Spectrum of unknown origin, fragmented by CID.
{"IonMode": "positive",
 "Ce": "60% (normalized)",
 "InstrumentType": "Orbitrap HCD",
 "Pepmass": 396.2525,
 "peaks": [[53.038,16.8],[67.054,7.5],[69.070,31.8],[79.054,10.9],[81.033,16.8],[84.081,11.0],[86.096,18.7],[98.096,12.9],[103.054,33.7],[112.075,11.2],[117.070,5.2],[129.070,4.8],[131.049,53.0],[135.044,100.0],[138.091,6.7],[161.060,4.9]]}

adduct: [M+H]+
neutral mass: 395.2460
precursor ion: C25H34NO3+
fragments: 135.044 C8H7O2+, 131.049 C9H7O+, 103.054 C8H7+, 98.096 C6H12N+, 86.096 C5H12N+, 81.033 C5H5O+, 69.070 C5H9+, 53.038 C4H5+
diagnostic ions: 84.081 = tetrahydropyridinium (piperidine type)
formula: C25H33NO3
rdbe: 10
class: Organoheterocyclic compounds > Benzodioxoles
np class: Alkaloids; Lysine alkaloids; Piperidine alkaloids
groups: amide; benzene ring; piperidine
name: Piperchabamide c
smiles: O=C(C=CC=CCCCCCCC=Cc1ccc2c(c1)OCO2)N1CCCCC1
reported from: Piper retrofractum, Piper longum
